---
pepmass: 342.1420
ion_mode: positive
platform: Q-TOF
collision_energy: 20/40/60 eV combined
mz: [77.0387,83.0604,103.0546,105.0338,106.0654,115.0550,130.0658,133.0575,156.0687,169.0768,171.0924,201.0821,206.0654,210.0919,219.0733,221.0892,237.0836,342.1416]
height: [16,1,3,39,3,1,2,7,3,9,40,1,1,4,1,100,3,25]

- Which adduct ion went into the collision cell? [M+H]+
- What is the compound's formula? C19H17F2N3O
- Molecule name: N-{2-[1-(difluoromethyl)-1H-imidazol-2-yl]-1-phenylethyl}benzamide
- Proposed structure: O=C(NC(Cc1nccn1C(F)F)c1ccccc1)c1ccccc1
